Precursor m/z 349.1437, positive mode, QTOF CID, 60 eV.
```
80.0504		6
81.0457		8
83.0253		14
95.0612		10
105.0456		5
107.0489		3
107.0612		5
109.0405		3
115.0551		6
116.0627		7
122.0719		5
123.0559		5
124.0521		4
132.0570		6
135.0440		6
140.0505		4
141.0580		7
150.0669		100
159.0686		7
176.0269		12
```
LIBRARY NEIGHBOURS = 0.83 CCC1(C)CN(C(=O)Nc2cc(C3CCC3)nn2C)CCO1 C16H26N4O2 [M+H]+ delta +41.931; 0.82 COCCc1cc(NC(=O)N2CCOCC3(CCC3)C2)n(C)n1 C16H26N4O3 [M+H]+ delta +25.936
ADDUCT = [M+H]+
NEUTRAL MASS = 348.1353
FORMULA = C17H21ClN4O2
FRAGMENTS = 176.0269 C10H7ClN+; 150.0669 C7H8N3O+; 83.0253 C3H3N2O+
RDBE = 9
SMILES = COCCc1cc(NC(=O)N2CCc3cc(Cl)ccc3C2)n(C)n1
NAME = 6-chloro-N-[3-(2-methoxyethyl)-1-methyl-1H-pyrazol-5-yl]-1,2,3,4-tetrahydroisoquinoline-2-carboxamide
